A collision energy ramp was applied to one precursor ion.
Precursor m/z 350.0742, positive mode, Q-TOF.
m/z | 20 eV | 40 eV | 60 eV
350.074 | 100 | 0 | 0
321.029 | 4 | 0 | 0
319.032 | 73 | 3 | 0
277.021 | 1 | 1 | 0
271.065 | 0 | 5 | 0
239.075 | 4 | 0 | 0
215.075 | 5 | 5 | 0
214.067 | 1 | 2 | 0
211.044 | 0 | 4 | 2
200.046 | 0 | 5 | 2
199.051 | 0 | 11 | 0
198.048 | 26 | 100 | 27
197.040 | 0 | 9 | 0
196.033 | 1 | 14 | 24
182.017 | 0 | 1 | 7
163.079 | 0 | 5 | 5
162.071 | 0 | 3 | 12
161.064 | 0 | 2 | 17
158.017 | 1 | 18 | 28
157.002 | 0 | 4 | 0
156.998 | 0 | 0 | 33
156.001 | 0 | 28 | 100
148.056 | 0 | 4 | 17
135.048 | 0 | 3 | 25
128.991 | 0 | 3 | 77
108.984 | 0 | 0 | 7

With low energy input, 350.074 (C13H18ClFN3O3S+) is the prominent product ion; with high energy input, 156.001 (C7H4ClFN+) is.
- How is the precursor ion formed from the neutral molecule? [M+H]+
- What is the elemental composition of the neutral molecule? C13H17ClFN3O3S
- Best-matching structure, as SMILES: CNS(=O)(=O)CC(=O)NC1CCN(c2ccc(F)c(Cl)c2)C1
